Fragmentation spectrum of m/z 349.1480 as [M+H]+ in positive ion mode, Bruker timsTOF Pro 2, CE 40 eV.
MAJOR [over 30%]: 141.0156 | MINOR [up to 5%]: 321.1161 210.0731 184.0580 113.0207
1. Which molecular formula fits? C17H18F2N4O2
2. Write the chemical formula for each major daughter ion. 321.1161 C15H15F2N4O2+, 210.0731 C11H10F2NO+, 141.0156 C7H3F2O+
3. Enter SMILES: CCOc1cc(N2CCN(C(=O)c3ccc(F)cc3F)CC2)ncn1
